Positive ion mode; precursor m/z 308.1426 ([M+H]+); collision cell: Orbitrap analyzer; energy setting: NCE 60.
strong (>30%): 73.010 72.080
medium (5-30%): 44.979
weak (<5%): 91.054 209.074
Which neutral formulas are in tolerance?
C15H21N3O2S (-0.4 ppm), C9H20F3N3O5 (-0.6 ppm), C13H15F2N7 (-1.2 ppm), C23H17N (-2.5 ppm), C12H19F2N3O4 (+3.1 ppm); 15 CHNOPSFCl formulas within 5 ppm
Candidate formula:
C15H21N3O2S
Does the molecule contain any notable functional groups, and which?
ester; tertiary amine; aniline nitrogen; benzene ring
What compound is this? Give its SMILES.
CCCN1CNC(=S)N(c2ccc(C(=O)OCC)cc2)C1
